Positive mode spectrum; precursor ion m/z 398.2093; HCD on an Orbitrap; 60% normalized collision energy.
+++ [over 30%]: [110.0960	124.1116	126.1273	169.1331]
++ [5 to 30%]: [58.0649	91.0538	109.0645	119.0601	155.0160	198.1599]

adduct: [M+H]+
formula: C19H31N3O4S
smiles: Cc1ccc(S(=O)(=O)NC(C(=O)NCC2(C)CCN(C)CC2)C(C)O)cc1
